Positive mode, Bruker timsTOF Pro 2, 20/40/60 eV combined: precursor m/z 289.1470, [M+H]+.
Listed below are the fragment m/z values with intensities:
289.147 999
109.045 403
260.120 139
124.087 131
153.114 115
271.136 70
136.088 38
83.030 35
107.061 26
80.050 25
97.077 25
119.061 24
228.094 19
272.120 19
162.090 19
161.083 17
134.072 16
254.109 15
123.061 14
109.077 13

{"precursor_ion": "C15H18FN4O+", "formula": "C15H17FN4O", "rdbe": "9", "smiles": "O=C(Cc1ccccc1F)Nc1cn[nH]c1C1CCNC1"}
